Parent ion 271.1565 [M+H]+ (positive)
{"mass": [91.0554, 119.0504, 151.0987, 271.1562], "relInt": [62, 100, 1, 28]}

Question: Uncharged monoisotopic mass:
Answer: 270.1481
Question: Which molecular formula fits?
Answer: C15H18N4O
Question: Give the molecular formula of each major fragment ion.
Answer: 119.0504 C8H7O+, 91.0554 C7H7+
Question: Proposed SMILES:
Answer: O=C(c1ccccc1C)N1CCC(c2n[nH]c(C)n2)C1
Question: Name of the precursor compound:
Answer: 5-methyl-3-[1-(2-methylbenzoyl)pyrrolidin-3-yl]-1H-1,2,4-triazole
Question: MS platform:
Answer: Bruker timsTOF Pro 2
Question: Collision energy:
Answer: 20/40/60 eV combined
